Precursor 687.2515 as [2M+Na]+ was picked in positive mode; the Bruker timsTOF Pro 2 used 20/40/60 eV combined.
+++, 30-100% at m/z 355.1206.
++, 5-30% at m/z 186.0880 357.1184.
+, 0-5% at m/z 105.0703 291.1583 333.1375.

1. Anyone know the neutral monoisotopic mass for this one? 332.1307
2. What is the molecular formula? C16H20N4O2S
3. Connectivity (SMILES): CC(C)(C)n1cc(C#N)c(NS(=O)(=O)Cc2cccc(C)c2)n1
4. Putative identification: N-(1-tert-butyl-4-cyano-1H-pyrazol-3-yl)-1-(3-methylphenyl)methanesulfonamide
